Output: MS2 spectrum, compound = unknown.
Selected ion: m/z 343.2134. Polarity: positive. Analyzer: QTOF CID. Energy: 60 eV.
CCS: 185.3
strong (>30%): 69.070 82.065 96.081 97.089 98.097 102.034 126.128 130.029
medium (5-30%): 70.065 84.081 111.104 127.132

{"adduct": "[M+H]+", "precursor_ion": "C19H27N4O2+", "fragments": "130.029 C8H4NO+, 126.128 C8H16N+, 98.097 C6H12N+, 82.065 C5H8N+, 69.070 C5H9+", "formula": "C19H26N4O2", "smiles": "CCN1CCC(N(C)C(=O)CNC(=O)c2ccc(C#N)cc2)C(C)C1", "name": "2-[(4-cyanophenyl)formamido]-N-(1-ethyl-3-methylpiperidin-4-yl)-N-methylacetamide"}
